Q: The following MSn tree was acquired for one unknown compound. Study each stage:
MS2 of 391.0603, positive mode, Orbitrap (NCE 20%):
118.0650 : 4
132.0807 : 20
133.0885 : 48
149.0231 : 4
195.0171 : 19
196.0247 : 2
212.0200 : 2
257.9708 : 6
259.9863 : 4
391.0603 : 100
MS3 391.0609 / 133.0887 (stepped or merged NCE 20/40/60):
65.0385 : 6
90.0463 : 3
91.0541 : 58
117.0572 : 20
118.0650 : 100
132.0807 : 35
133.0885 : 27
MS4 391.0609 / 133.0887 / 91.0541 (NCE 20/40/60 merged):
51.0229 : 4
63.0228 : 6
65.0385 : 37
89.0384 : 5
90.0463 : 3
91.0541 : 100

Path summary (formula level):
C18H19N2O2S3+, minus C9H8NO2S3 gives C9H11N+, minus C2H4N gives C7H7+
{"adduct": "[M+H]+", "formula": "C18H18N2O2S3", "class": "Organoheterocyclic compounds / Indoles and derivatives", "smiles": "c1(-c2cc(S(=O)(=O)N3c4ccccc4CC3C)c(C)s2)nc(C)cs1"}
